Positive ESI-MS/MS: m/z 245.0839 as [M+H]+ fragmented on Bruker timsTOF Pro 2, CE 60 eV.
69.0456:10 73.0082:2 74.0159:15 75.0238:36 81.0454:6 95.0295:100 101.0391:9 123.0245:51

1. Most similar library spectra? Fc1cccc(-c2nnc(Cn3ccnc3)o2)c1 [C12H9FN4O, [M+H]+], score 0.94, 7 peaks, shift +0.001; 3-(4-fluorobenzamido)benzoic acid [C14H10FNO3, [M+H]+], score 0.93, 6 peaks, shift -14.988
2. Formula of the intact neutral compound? C12H9FN4O
3. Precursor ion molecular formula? C12H10FN4O+
4. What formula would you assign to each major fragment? 95.0295 C6H4F+, 69.0456 C3H5N2+
5. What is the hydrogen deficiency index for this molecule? 10
6. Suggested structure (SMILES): Fc1ccccc1-c1nnc(Cn2ccnc2)o1
7. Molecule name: 2-(2-fluorophenyl)-5-[(1H-imidazol-1-yl)methyl]-1,3,4-oxadiazole
